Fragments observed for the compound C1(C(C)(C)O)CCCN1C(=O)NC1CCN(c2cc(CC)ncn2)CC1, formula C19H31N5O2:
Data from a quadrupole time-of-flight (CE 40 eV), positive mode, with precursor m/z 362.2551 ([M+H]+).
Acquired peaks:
Big peaks, over 30%: m/z 233.141 [C12H17N4O+]
Mid-size peaks, 5 to 30%: m/z 112.113 [C7H14N+], 190.135 [C11H16N3+]
Small peaks, up to 5%: m/z 136.087 [C7H10N3+], 138.092 [C8H12NO+]
Ion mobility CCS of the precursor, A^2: 189.7
